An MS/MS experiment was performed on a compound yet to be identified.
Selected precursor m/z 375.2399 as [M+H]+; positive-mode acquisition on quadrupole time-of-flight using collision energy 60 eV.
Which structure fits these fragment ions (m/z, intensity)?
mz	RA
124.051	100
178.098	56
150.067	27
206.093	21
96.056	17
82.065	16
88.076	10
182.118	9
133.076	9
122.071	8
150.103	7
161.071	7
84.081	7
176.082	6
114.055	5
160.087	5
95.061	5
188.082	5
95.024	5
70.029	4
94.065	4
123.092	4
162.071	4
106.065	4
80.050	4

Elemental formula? C20H30N4O3. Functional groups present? amide, aniline nitrogen, piperidine, morpholine. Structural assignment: O=C(C1CCN(c2cncc(OCC3CCCC3)n2)CC1)N1CCOCC1.
